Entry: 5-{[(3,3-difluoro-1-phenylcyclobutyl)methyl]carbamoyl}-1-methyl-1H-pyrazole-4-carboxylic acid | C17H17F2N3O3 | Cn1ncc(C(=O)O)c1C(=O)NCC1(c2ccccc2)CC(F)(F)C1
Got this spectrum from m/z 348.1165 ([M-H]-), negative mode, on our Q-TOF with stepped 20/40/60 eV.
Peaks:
STRONG [over 30%]:
182.061 [C12H8NO-],264.114 [C16H14N3O-],284.121 [C16H15FN3O-],348.117 [C17H16F2N3O3-]
MEDIUM [5 to 30%]:
81.047,127.056 [C10H7-],154.066 [C11H8N-],156.082 [C11H10N-],236.120 [C15H14N3-]
WEAK [up to 5%]:
193.077
CCS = 176.3
